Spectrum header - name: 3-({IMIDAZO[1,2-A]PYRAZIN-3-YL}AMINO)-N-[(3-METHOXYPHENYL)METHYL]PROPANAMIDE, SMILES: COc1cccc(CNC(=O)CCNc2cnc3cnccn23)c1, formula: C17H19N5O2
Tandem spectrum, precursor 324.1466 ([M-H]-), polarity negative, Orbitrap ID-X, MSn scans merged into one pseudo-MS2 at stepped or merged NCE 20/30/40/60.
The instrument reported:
41.003;0.02 41.998;0.04 92.027;0.11 93.035;0.07 120.045;0.50 121.066;0.02 148.077;0.02 162.056;0.04 163.064;0.25 178.087;1.00 324.146;0.10
